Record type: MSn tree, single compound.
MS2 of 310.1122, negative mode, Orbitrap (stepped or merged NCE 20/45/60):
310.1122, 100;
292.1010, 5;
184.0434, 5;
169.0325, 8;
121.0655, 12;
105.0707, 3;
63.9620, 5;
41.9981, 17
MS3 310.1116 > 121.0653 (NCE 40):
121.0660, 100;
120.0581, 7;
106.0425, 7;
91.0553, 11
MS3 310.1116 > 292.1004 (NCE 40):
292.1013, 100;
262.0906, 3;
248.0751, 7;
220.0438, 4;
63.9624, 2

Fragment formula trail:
C15H20NO4S- -(H2O)-> C15H18NO3S-
Q: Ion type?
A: [M-H]-
Q: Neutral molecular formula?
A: C15H21NO4S
Q: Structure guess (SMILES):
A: Cc1ccc(S(=O)(=O)NC(=O)C2CCOC(C)C2)c(C)c1
